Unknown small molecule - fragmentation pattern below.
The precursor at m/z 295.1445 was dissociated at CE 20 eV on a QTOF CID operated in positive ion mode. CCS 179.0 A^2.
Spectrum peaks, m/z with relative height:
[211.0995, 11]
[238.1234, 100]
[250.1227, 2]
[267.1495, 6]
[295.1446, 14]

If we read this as [M+H]+, the neutral should be 295.1445 - 1.0073 = 294.1372 Da.
Filtering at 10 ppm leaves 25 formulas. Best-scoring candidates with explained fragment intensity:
C18H18N2O2 +1.3 ppm, 100%
C8H16F2N8O2 +2.7 ppm, 100%
C13H19ClN6 +4.3 ppm, 93%
Tie-break: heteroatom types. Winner C18H18N2O2 (+1.3 ppm, RDBE 11); runner-up C8H16F2N8O2 needs more element kinds.
Assigned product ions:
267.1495 C17H19N2O+, loss of carbon monoxide (CO)
238.1234 C16H16NO+, loss of C2H3NO
211.0995 C14H13NO+, loss of C4H6NO
The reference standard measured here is 3-{[3-(2,3-dihydro-1-benzofuran-5-yl)phenyl]amino}pyrrolidin-2-one, C18H18N2O2, O=C1NCCC1Nc1cccc(-c2ccc3c(c2)CCO3)c1.
